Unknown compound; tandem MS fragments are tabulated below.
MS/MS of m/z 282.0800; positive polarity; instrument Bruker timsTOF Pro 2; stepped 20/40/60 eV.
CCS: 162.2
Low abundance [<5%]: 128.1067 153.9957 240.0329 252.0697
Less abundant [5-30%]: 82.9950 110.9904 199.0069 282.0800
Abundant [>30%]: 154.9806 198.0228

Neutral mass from [M+H]+: 282.0800 - 1.0073 = 281.0727 Da.
Formula: C13H15NO4S, +1.9 ppm, RDBE 7 (one of 31 candidates at 10 ppm).
Fragments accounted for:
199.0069 C8H7O4S+, loss of C5H9N
198.0228 C8H8NO3S+, loss of C5H8O
154.9806 C6H3O3S+, loss of C7H13NO
110.9904 C5H3OS+, loss of C8H13NO3
82.9950 C4H3S+, loss of C9H13NO4
Suggested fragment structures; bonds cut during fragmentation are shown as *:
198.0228 *CCN(*)C(=O)c1ccc(C(=O)O)s1
154.9806 *C(=O)c1ccc(C(=O)O)s1
82.9950 *c1ccc(*)s1
All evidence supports C13H15NO4S with the connectivity O=C(O)c1ccc(C(=O)N2CCOCC2C2CC2)s1.
Isomeric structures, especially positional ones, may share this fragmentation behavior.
